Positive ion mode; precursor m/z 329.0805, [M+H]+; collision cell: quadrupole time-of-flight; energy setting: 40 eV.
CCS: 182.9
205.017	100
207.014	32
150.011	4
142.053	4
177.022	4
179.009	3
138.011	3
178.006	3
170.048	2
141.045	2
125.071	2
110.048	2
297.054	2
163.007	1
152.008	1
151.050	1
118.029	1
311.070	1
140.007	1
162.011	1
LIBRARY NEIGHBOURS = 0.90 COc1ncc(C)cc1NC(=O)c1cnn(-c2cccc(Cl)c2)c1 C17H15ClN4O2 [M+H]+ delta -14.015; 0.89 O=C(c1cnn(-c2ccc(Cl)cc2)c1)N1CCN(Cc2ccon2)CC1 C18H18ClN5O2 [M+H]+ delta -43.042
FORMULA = C16H13ClN4O2
FRAGMENTS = 205.017 C10H6ClN2O+, 177.022 C9H6ClN2+, 142.053 C9H6N2+
GROUPS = amide; methoxy; benzene ring; pyridine; pyrazole; aryl chloride
SMILES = COc1ncccc1NC(=O)c1cnn(-c2ccccc2Cl)c1
